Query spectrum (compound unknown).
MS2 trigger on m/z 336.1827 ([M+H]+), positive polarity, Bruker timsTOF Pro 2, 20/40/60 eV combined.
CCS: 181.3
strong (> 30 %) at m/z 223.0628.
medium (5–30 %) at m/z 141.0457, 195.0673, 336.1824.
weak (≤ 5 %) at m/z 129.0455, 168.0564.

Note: [M+H]+ assumed; M = 336.1827 - 1.0073 = 335.1754 Da.
A 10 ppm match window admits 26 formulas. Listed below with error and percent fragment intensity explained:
C19H21N5O +2.4 ppm, 100%
C11H22F5N5O +2.9 ppm, 90%
C15H26FNO6 +3.0 ppm, 90%
C19H29NS2 +3.8 ppm, 83%
C11H25N7O3S +4.4 ppm, 90%
We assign C19H21N5O, which fits the MS/MS peaks best (+2.4 ppm; RDBE = 12).
Major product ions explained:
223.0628 C12H7N4O+, loss of C7H15N
195.0673 C11H7N4+, loss of C8H15NO
Observed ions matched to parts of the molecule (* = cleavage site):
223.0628 *C(=O)c1cnn2c(-c3cccnc3)ccnc12
195.0673 *c1cnn2c(-c3cccnc3)ccnc12
Compound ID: 4-methyl-1-[7-(pyridin-3-yl)pyrazolo[1,5-a]pyrimidine-3-carbonyl]azepane; molecular formula C19H21N5O; SMILES CC1CCCN(C(=O)c2cnn3c(-c4cccnc4)ccnc23)CC1
